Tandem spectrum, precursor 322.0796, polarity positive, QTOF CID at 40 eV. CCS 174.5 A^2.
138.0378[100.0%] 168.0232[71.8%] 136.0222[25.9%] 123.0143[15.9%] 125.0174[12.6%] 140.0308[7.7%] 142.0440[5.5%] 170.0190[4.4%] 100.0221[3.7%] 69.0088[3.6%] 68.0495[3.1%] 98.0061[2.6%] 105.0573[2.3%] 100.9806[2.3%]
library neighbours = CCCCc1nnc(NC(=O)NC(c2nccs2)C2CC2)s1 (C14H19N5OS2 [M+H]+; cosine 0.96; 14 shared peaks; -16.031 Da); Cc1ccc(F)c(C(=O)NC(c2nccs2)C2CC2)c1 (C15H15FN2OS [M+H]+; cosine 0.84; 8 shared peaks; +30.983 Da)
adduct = [M+H]+
neutral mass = 321.0718
formula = C13H15N5OS2
fragments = 168.0232 C6H6N3OS+, 138.0378 C7H8NS+, 136.0222 C7H6NS+
smiles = O=C(Nc1nnc(C2CC2)s1)NC(c1nccs1)C1CC1
